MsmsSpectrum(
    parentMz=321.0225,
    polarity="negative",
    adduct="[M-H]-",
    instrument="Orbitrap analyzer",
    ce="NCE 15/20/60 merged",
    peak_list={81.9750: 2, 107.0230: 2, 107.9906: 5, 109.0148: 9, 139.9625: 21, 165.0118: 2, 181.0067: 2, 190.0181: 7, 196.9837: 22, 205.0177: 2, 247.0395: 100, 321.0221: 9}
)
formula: C11H10N6O2S2
smiles: N(C(=O)CSc1nc2ccsc2c(=O)n1C)c1ncn[nH]1
